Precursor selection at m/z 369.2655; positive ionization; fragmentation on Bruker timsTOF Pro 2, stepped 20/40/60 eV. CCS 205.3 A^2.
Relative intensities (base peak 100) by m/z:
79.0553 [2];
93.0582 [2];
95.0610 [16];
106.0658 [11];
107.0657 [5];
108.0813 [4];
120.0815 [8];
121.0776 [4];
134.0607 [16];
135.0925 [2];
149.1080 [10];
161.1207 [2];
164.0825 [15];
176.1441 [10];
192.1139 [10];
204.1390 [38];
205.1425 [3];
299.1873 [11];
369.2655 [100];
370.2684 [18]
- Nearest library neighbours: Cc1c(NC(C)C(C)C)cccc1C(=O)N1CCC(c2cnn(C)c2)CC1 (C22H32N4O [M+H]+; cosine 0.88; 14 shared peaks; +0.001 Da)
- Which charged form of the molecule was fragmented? [M+H]+
- Calculate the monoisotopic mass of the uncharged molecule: 368.2576
- Possible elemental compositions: C22H32N4O (+1.7 ppm), C22H40S2 (+2.9 ppm), C15H29FN10 (+5.9 ppm), C22H37FOS (+9.0 ppm), C14H33FN6O4 (+9.5 ppm); 23 CHNOPSFCl formulas within 10 ppm
- Best-fit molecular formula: C22H32N4O
- Deduced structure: Cc1n[nH]cc1C1CCN(C(=O)c2cccc(NCC(C)(C)C)c2C)CC1
